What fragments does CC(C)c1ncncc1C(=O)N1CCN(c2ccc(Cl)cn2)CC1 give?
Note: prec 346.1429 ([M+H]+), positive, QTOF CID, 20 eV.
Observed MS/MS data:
346.143:100 = C17H21ClN5O+,
149.071:71 = C8H9N2O+,
198.080:39 = C9H13ClN3+,
151.087:20 = C8H11N2O+,
196.064:7 = C9H11ClN3+,
302.106:5,
155.038:2 = C7H8ClN2+
